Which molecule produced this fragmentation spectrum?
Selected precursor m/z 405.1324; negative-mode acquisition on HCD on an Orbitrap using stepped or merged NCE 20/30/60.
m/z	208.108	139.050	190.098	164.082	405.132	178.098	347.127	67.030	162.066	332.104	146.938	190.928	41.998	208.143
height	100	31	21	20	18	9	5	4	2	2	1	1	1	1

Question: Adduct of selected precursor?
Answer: [M-H]-
Question: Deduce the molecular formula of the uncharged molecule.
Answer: C19H23ClN4O4
Question: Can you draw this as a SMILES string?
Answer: CCc1cc(=O)n(CC(=O)Nc2ccc(OC)c(Cl)c2)c(N2CCOCC2)n1
Question: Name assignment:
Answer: N-(3-CHLORO-4-METHOXYPHENYL)-2-[4-ETHYL-2-(MORPHOLIN-4-YL)-6-OXO-1,6-DIHYDROPYRIMIDIN-1-YL]ACETAMIDE
